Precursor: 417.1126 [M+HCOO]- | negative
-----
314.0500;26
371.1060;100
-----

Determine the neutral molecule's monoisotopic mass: 372.1144. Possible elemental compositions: C19H20N2O4S (+0.1 ppm), C10H22FN6O4PS (-0.2 ppm), C19H18ClFN4O (-2.5 ppm), C12H14F6N6O (+2.9 ppm); 67 CHNOPSFCl formulas within 5 ppm. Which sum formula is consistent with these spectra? C19H20N2O4S. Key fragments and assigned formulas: 371.1060 C19H19N2O4S-. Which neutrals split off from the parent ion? CH2O2 (formic acid from the adduct) to 371.1060. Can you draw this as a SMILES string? COc1ccc(CNS(=O)(=O)c2ccc(-c3c(C)noc3C)cc2)cc1. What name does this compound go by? 4-(3,5-DIMETHYL-1,2-OXAZOL-4-YL)-N-[(4-METHOXYPHENYL)METHYL]BENZENE-1-SULFONAMIDE. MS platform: Orbitrap ID-X. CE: merged NCE 15/20/60.
